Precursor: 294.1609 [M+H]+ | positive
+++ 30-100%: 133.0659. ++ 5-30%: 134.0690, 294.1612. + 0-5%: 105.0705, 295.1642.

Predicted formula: C18H19N3O. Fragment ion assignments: 133.0659 C9H9O+. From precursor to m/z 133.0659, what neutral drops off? C9H11N3. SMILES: Cc1ccc(C(=O)N(CCC#N)Cc2ccccn2)cc1C. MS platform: Bruker timsTOF Pro 2. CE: 20 eV. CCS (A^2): 170.7.
